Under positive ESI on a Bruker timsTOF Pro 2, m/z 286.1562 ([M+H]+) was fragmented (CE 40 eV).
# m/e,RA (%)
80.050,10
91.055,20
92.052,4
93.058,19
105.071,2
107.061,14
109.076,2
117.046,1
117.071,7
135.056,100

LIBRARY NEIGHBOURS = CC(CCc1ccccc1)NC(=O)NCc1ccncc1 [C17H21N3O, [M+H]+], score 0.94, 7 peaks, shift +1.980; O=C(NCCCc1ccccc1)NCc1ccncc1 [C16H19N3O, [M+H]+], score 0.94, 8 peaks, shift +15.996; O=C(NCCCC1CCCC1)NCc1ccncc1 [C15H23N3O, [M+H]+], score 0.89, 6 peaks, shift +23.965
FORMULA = C16H19N3O2
PRECURSOR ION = C16H20N3O2+
DIAGNOSTIC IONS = 91.055 = benzyl/tropylium
SMILES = O=C(NCc1ccncc1)NC(CO)Cc1ccccc1
